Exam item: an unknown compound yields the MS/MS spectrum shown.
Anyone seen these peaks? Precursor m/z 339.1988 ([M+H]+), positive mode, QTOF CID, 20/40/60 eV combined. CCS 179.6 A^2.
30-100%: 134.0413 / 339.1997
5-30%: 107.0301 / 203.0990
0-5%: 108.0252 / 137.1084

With [M+H]+ as the ion type, we get M = 339.1988 - 1.0073 = 338.1915.
31 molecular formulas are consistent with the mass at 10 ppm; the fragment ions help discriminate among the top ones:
C17H24F2N4O -0.9 ppm, 100%
C20H23FN4 +2.5 ppm, 100%
C19H28ClFN2 -2.9 ppm, 81%
C17H27FN4S -7.5 ppm, 100%
Tie-break: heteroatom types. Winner C20H23FN4 (+2.5 ppm, RDBE 11); runner-up C17H24F2N4O needs more element kinds.
Interpreting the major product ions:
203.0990 C12H12FN2+, loss of C8H12N2
137.1084 C8H13N2+, loss of C12H11FN2
134.0413 C8H5FN+, loss of C12H19N3
107.0301 C7H4F+, loss of C13H20N4
Fragmentation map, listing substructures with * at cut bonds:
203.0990 *C1CCN(Cc2cc(C#N)ccc2F)C1
137.1084 *n1c(C)nc2c1CCCC2
134.0413 *Cc1cc(C#N)ccc1F
107.0301 *Cc1cc(*)ccc1F
The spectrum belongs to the C20H23FN4 compound Cc1nc2c(n1C1CCN(Cc3cc(C#N)ccc3F)C1)CCCC2.
